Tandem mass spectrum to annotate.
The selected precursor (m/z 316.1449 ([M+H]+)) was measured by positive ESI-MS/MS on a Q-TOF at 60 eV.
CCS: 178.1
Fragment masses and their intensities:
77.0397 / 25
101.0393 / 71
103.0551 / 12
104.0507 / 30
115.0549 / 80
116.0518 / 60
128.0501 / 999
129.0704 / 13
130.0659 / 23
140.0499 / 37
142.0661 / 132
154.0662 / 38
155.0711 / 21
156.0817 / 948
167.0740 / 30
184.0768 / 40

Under [M+H]+, neutral M equals 316.1449 - 1.0073 = 315.1376 Da.
At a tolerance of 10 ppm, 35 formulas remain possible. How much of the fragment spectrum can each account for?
C20H17N3O +1.5 ppm, 93%
C10H15F2N9O +2.7 ppm, 95%
C18H22NO2P -3.8 ppm, 94%
Coverage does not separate C20H17N3O from C10H15F2N9O; the formula is C20H17N3O (+1.5 ppm, RDBE 14).
Peak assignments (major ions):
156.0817 C11H10N+, loss of C9H8N2O
142.0661 C10H8N+, loss of C10H10N2O
128.0501 C9H6N+, loss of C11H12N2O
116.0518 C8H6N+, loss of C12H12N2O
101.0393 C8H5+, loss of C12H13N3O
Structural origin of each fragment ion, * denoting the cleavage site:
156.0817 *CCc1ccc2ccccc2n1
142.0661 *Cc1ccc2ccccc2n1
128.0501 *c1ccc2ccccc2n1
116.0518 *c1cccc2cc[nH]c12
Correct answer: O=C(CCc1ccc2ccccc2n1)Nc1cccc2cc[nH]c12 with formula C20H17N3O
